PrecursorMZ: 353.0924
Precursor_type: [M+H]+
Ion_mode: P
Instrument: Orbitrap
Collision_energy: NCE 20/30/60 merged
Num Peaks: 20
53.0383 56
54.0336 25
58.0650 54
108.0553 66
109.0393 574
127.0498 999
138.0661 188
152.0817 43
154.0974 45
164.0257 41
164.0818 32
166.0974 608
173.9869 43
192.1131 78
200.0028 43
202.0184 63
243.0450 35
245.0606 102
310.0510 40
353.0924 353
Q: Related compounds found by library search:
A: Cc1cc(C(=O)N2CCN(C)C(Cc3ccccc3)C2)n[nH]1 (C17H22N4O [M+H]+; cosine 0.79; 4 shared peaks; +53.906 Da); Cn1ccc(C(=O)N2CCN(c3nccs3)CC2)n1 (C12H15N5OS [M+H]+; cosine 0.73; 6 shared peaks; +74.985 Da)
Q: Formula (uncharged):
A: C16H18Cl2N4O
Q: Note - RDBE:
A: 9
Q: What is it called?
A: 1-(3,4-dichlorophenyl)-4-(3-methyl-1H-pyrazole-5-carbonyl)-1,4-diazepane
Q: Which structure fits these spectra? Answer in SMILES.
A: Cc1cc(C(=O)N2CCCN(c3ccc(Cl)c(Cl)c3)CC2)n[nH]1
